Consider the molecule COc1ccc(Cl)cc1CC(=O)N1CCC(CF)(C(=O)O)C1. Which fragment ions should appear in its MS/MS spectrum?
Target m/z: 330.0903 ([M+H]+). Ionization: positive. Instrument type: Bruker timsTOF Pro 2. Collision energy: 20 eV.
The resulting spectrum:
high, 30-100%: 148.078 [C6H11FNO2+]; 330.090 [C15H18ClFNO4+]. mid, 5-30%: 110.061; 155.027.
CCS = 173.0
